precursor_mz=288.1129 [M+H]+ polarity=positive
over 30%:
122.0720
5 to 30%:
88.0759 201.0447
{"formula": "C10H17N5O3S", "fragments": "201.0447 C6H9N4O2S+; 122.0720 C6H8N3+; 88.0759 C4H10NO+", "name": "N-{5H,6H,7H,8H-[1,2,4]triazolo[1,5-a]pyridin-8-yl}morpholine-4-sulfonamide", "smiles": "O=S(=O)(NC1CCCn2ncnc21)N1CCOCC1", "instrument": "Bruker timsTOF Pro 2", "collision_energy": "40 eV", "ccs": "161.3"}
